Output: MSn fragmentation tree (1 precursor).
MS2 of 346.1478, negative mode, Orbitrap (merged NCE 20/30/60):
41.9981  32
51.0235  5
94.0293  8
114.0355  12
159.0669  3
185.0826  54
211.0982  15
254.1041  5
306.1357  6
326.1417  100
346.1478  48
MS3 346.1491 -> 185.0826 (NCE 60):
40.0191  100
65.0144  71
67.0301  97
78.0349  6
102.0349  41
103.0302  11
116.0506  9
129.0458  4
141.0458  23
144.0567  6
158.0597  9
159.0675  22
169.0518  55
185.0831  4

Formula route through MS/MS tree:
C17H18F2N5O- -(C7H9F2NO)-> C10H9N4-
Adduct	[M-H]-
Formula	C17H19F2N5O
Name	2,2-difluoro-1-{4-[3-(pyridin-3-yl)-1H-pyrazol-5-yl]piperazin-1-yl}pent-4-en-1-one
Smiles	C=CCC(F)(F)C(=O)N1CCN(c2cc(-c3cccnc3)[nH]n2)CC1
